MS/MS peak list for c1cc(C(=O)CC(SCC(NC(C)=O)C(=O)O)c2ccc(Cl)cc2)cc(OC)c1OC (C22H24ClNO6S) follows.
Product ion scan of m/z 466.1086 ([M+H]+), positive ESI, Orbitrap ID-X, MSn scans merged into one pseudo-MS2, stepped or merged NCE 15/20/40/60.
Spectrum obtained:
| peak_mz | Relative | label |
| ----- | ----- | ----- |
| 303.078 | 20 | C17H16ClO3+ |
| 165.055 | 100 | C9H9O3+ |
| 165.010 | 40 | C9H6ClO+ |
| 155.070 | 6 |  |
| 137.060 | 10 | C8H9O2+ |
| 137.015 | 27 | C8H6Cl+ |
| 122.036 | 9 |  |
| 121.028 | 6 | C7H5O2+ |
| 107.013 | 5 |  |
| 102.046 | 10 | C8H6+ |
| 95.049 | 8 | C6H7O+ |
| 94.041 | 13 |  |
| 92.026 | 7 |  |
| 79.054 | 13 | C6H7+ |
| 77.038 | 19 | C6H5+ |
| 76.021 | 5 | C2H6NS+ |
| 75.023 | 5 | C6H3+ |
| 66.046 | 22 |  |
| 65.038 | 5 |  |
| 51.023 | 5 |  |
